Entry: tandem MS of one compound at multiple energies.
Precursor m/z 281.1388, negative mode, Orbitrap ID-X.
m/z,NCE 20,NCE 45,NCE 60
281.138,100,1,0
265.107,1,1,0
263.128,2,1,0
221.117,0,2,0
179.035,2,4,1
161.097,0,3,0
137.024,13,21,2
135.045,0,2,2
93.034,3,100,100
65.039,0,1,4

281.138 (C15H21O5-) is most intense at low collision energy but is overtaken by 93.034 (C6H5O-) at high collision energy.
1. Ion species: [M-H]-
2. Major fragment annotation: 137.024 C7H5O3-, 93.034 C6H5O-
3. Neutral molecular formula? C15H22O5
4. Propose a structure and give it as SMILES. CC(C)(O)CCCC(C)(O)c1ccc(C(=O)O)cc1O
5. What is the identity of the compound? Hydroxysydonic acid
6. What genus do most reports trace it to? Aspergillus
